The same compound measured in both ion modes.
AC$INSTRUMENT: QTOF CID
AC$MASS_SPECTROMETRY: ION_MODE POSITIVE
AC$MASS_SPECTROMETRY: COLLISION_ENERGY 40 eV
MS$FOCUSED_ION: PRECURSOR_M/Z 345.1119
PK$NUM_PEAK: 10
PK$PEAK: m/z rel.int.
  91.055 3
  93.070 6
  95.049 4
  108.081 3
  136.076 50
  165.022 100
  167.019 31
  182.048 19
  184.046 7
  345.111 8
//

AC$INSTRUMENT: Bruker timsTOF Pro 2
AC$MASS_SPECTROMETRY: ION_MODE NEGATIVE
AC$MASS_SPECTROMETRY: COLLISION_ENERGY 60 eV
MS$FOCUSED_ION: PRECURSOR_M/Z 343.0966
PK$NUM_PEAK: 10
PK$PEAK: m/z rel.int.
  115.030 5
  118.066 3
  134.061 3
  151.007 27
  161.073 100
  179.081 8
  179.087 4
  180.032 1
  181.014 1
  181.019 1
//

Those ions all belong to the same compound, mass 344.1046 from 345.1119 as [M+H]+; 344.1039 from 343.0966 as [M-H]-.
FORMULA: C17H17ClN4O2
FRAGMENTS: from the [M-H]- precursor, 179.081 C9H11N2O2-; 161.073 C9H9N2O-; 151.007 C7H4ClN2-; 134.061 C8H8NO-; 115.030 C7H3N2-
SMILES: O=C1NC2(C(=O)NCc3nc4cc(Cl)ccc4[nH]3)CC3CC1C2C3
